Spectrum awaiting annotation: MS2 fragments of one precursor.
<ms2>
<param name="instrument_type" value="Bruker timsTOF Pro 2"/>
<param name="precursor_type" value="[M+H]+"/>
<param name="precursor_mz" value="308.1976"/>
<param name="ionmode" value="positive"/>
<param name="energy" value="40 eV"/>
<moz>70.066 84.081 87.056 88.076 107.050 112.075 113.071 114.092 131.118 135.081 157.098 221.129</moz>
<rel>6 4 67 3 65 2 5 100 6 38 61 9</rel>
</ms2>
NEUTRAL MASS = 307.1896
PRECURSOR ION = C16H26N3O3+
FRAGMENTS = 114.092 C6H12NO+; 107.050 C7H7O+; 87.056 C3H7N2O+
FORMULA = C16H25N3O3
RDBE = 6
SMILES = CC(Cc1ccc(O)cc1)NC(=O)NCCN1CCOCC1
